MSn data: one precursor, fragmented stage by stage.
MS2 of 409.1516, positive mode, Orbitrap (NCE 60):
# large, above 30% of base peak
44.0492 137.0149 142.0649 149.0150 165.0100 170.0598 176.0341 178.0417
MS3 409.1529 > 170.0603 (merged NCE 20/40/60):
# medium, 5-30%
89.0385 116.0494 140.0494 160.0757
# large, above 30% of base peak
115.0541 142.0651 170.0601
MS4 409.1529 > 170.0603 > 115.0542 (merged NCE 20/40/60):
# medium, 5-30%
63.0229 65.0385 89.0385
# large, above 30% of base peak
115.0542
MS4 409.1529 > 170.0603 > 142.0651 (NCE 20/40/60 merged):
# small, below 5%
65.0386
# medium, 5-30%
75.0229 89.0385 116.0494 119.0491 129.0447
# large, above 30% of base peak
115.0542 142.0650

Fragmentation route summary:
C20H26ClN2O5+ -(C9H18ClNO4)-> C11H8NO+ -(C2HNO)-> C9H7+
C20H26ClN2O5+ -(C9H18ClNO4)-> C11H8NO+ -(CO)-> C10H8N+
ADDUCT: [M+H]+
FORMULA: C20H25ClN2O5
CLASS: Organoheterocyclic compounds > Pyridines and derivatives > Hydropyridines
SMILES: CCOC(=O)C1=C(COCCN)NC(C)=C(C(=O)OC)C1c1ccccc1Cl
NAME: Levamlodipine
